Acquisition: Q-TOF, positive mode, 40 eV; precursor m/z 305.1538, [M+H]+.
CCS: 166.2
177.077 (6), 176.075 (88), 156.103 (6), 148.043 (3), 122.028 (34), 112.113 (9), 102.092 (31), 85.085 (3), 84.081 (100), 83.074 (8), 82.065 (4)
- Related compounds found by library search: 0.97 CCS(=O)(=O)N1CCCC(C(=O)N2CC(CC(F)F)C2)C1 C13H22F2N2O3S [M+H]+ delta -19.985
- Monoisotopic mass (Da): 304.1457
- Candidate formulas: C13H24N2O4S (+2.8 ppm), C19H19F3 (+8.7 ppm), C10H20N6O5 (-9.8 ppm); 29 CHNOPSFCl formulas within 10 ppm
- Neutral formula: C13H24N2O4S
- Molecular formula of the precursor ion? C13H25N2O4S+
- Annotate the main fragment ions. 176.075 C7H14NO2S+, 122.028 C3H8NO2S+, 112.113 C7H14N+, 102.092 C5H12NO+, 84.081 C5H10N+
- Any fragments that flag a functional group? 84.081 = tetrahydropyridinium (piperidine type)
- Output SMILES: CCS(=O)(=O)N1CCCC(C(=O)N2CC(C(C)O)C2)C1
